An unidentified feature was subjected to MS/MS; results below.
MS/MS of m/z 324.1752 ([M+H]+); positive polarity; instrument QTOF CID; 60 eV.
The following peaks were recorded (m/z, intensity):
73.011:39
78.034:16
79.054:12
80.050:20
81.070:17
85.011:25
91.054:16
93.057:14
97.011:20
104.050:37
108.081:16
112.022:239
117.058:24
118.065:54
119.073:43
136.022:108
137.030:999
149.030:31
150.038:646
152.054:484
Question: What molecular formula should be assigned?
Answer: C16H25N3O2S
Question: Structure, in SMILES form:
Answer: Cc1cnc(C(NC(=O)NCC2(COC)CCC2)C2CC2)s1
